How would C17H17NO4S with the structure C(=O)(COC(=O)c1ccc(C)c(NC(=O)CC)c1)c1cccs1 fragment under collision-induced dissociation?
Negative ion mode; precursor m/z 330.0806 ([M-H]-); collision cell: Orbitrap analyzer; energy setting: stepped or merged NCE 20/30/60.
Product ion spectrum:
- 60.9748 [4]
- 82.9956 [5]
- 106.0658 [5]
- 134.0607 [3]
- 136.0396 [2]
- 141.0010 [8]
- 146.0608 [4]
- 160.0762 [2]
- 161.0840 [6]
- 162.0917 [26]
- 190.0865 [4]
- 206.0812 [3]
- 212.0704 [3]
- 268.0970 [5]
- 302.0848 [100]
- 330.0800 [21]
